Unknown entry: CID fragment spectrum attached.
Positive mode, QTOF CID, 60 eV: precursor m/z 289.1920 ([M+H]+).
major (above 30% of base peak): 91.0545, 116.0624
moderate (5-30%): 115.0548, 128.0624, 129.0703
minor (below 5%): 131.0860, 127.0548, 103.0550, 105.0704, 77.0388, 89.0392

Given [M+H]+, one obtains M = 289.1920 - 1.0073 = 288.1847 Da.
Against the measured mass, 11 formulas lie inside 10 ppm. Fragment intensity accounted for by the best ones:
C10H24N8S +0.9 ppm, 53%
C17H24N2O2 +3.3 ppm, 100%
C10H21FN8O +8.6 ppm, 75%
C12H22F2N6 -9.3 ppm, 75%
Most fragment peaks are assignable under C17H24N2O2, so it is kept (+3.3 ppm, RDBE 7).
Fragment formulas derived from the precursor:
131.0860 C10H11+, loss of C7H14N2O2
129.0703 C10H9+, loss of C7H16N2O2
128.0624 C10H8+, loss of C7H17N2O2
127.0548 C10H7+, loss of C7H18N2O2
116.0624 C9H8+, loss of C8H17N2O2
115.0548 C9H7+, loss of C8H18N2O2
91.0545 C7H7+, loss of C10H18N2O2; benzyl/tropylium
Verdict: NC(=O)CC1(O)CCCN(Cc2ccccc2C2CC2)C1 (formula C17H24N2O2).
